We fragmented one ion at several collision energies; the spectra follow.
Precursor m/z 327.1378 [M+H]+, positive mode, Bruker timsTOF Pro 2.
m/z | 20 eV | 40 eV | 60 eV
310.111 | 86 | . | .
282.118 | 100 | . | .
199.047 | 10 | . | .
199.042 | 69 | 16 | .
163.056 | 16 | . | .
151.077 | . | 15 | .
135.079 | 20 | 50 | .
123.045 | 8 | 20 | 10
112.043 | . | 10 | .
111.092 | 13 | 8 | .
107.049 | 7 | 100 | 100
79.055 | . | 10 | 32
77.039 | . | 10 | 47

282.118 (C14H20NO3S+) dominates at low energy and 107.049 (C7H7O+) at high energy.
MS2 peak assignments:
310.111 C15H20NO4S+; 282.118 C14H20NO3S+; 199.042 C9H11O3S+; 135.079 C9H11O+; 111.092 C6H11N2+; 107.049 C7H7O+; 79.055 C6H7+; 77.039 C6H5+
What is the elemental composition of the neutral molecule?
C15H22N2O4S
In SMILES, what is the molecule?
CCOc1cc(C)ccc1S(=O)(=O)N1CCC(C(N)=O)CC1
So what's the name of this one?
1-(2-ethoxy-4-methylbenzenesulfonyl)piperidine-4-carboxamide
